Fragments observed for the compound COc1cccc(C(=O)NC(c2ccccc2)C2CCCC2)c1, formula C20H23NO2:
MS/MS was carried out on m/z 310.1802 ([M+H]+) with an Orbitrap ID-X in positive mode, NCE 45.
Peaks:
91.054  7 <C7H7+>; 146.071  5 <C10H10O+>; 165.114  100 <C10H15NO+>; 191.129  8 <C12H17NO+>; 310.179  19 <C20H24NO2+>
